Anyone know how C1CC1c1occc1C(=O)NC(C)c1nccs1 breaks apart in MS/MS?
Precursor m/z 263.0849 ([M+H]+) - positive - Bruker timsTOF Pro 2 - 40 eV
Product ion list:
- 77.039 (50) <C6H5+>;
- 79.055 (42) <C6H7+>;
- 107.050 (100) <C7H7O+>;
- 112.022 (11) <C5H6NS+>;
- 135.045 (29) <C8H7O2+>
CCS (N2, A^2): 158.7
